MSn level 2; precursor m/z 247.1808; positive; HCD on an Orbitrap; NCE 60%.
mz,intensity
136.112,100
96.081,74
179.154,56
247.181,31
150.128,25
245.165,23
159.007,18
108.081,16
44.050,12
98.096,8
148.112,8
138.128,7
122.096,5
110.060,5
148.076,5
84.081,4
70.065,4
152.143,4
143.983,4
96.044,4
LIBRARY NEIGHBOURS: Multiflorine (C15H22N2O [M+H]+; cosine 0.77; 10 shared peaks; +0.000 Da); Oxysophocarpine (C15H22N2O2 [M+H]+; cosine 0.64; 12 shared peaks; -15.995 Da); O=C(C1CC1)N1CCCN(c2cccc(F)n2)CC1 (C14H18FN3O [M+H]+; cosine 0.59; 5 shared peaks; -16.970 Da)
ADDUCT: [M+H]+
CANDIDATE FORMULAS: C15H22N2O (+1.3 ppm), C12H23FN2O2 (-3.4 ppm)
FORMULA: C15H22N2O
RDBE: 6
CLASS: Alkaloids and derivatives > Lupin alkaloids > Matrine alkaloids
SMILES: O=C1C=CCC2C3CCCN4CCCC(CN12)C34
NAME: Sophocarpine
MAIN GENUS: Sophora
